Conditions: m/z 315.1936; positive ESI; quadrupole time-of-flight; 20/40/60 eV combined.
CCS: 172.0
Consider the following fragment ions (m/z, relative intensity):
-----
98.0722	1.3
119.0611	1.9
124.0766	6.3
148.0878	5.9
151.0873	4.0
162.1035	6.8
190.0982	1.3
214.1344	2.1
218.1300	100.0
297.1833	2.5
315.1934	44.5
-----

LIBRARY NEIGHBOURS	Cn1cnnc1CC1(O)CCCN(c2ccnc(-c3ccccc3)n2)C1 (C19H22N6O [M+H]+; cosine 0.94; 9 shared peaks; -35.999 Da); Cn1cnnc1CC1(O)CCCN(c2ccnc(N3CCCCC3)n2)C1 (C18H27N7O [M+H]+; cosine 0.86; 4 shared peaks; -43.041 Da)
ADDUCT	[M+H]+
FORMULA	C16H22N6O
FRAGMENTS	218.1300 C12H16N3O+, 162.1035 C9H12N3+, 151.0873 C8H11N2O+, 148.0878 C8H10N3+
SMILES	C1CC1c1nccc(N2CCCC(O)(Cc3nncn3C)C2)n1
